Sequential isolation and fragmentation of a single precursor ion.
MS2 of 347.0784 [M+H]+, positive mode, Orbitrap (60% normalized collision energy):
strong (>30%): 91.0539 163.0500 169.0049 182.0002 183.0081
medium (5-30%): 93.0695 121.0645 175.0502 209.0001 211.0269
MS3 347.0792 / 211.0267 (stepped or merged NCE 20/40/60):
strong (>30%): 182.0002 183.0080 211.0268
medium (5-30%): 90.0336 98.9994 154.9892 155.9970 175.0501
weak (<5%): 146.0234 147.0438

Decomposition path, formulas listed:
C17H16ClN2O4+, minus C8H8O2 gives C9H8ClN2O2+
1. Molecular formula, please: C17H15ClN2O4
2. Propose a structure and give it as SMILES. Cc1ccc(OCC(=O)NN=Cc2cc3c(cc2Cl)OCO3)cc1
3. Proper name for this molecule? N'-[(6-chloro-1,3-benzodioxol-5-yl)methylene]-2-(4-methylphenoxy)acetohydrazide
